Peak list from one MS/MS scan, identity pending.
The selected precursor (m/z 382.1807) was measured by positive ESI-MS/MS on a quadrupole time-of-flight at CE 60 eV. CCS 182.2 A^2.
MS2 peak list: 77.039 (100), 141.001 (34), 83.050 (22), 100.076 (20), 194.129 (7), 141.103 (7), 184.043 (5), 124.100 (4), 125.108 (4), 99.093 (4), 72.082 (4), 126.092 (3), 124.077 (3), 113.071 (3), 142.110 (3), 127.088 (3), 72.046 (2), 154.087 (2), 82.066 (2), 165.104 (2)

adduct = [M+H]+
formula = C18H27N3O4S
smiles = CCN1CCN(C(=O)CN(C)S(=O)(=O)c2ccccc2)CC12CCOC2
